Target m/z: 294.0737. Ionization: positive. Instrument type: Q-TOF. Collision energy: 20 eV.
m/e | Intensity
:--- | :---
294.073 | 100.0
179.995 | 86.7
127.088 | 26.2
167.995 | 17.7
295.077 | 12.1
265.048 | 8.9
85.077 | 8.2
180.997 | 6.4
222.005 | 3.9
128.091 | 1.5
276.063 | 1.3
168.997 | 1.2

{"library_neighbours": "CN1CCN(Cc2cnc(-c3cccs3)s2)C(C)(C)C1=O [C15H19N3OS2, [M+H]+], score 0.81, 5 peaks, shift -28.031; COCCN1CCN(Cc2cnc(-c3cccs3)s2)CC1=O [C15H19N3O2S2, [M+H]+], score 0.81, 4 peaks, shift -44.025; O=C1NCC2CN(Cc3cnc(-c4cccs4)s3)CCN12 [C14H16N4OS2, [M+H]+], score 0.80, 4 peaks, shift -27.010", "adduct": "[M+H]+", "candidate_formulas": "C9H18ClF2NO3S (+0.1 ppm), C13H7N7O2 (+1.0 ppm), C13H15N3OS2 (+2.6 ppm), C7H17FNO8P (-4.0 ppm), C12H11N3O6 (+5.6 ppm); 50 CHNOPSFCl formulas within 10 ppm", "formula": "C13H15N3OS2", "smiles": "O=C1CCN(Cc2cnc(-c3cccs3)s2)CCN1"}
